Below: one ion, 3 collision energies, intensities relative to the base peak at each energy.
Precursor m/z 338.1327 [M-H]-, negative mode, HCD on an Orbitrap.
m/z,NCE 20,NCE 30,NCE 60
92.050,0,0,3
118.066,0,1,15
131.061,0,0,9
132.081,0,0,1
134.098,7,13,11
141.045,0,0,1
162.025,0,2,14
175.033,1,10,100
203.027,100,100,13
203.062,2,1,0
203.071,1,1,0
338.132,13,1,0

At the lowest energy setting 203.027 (C10H7N2OS-) is the base peak; at the highest, 175.033 (C9H7N2S-) is.
Question: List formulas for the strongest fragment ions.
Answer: 203.027 C10H7N2OS-; 175.033 C9H7N2S-; 162.025 C8H6N2S-; 134.098 C9H12N-; 118.066 C8H8N-
Question: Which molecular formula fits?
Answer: C19H21N3OS
Question: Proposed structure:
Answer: Cc1cccc2[nH]c(SCC(=O)N(c3ccccc3)C(C)C)nc12
